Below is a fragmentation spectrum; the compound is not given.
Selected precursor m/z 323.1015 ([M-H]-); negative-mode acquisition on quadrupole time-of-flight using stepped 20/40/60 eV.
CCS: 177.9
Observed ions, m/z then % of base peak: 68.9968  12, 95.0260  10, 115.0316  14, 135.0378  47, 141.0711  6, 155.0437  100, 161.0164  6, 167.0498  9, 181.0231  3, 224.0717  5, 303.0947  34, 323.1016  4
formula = C16H15F3N2O2
groups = amide; benzene ring; trifluoromethyl
smiles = O=C(CNC(=O)Cc1ccc2ccccc2c1)NCC(F)(F)F
